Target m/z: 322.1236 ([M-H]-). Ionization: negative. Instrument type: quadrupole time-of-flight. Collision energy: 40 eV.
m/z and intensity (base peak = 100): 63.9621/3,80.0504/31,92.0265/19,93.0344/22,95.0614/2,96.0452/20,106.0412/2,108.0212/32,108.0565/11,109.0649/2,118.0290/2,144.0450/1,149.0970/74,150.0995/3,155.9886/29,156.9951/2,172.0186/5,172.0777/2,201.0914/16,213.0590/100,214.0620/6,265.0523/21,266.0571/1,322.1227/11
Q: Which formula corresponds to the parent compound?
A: C15H21N3O3S
Q: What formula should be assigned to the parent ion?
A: C15H20N3O3S-
Q: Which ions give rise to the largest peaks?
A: 213.0590 C10H13O3S-, 149.0970 C10H13O-, 80.0504 C5H6N-
Q: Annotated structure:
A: C(Oc1ccc(S(=O)(=O)Nc2[nH]nc(C)c2C)cc1)C(C)C
